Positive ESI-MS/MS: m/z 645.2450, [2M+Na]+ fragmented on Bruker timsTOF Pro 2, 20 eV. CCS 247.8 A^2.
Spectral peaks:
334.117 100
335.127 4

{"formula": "C17H17N3O3", "precursor_ion": "C34H34N6NaO6+"}
